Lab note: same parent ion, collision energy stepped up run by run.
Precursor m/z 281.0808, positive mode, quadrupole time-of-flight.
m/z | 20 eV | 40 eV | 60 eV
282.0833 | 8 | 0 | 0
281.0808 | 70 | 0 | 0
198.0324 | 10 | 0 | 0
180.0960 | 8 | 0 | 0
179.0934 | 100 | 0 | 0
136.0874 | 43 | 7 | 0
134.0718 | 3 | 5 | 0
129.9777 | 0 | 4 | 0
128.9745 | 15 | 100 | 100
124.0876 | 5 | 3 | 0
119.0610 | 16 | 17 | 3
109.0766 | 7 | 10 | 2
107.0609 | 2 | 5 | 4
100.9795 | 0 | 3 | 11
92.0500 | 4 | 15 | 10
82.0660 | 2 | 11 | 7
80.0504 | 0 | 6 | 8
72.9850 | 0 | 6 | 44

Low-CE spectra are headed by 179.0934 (C8H11N4O+); high-CE spectra are headed by 128.9745 (C5H2ClO2+).
{"adduct": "[M+H]+", "fragments": "179.0934 C8H11N4O+, 136.0874 C7H10N3+, 128.9745 C5H2ClO2+, 119.0610 C7H7N2+, 109.0766 C6H9N2+, 100.9795 C4H2ClO+, 92.0500 C6H6N+, 82.0660 C5H8N+", "formula": "C12H13ClN4O2", "smiles": "Nc1cn[nH]c1C1CCN(C(=O)c2ccc(Cl)o2)C1"}
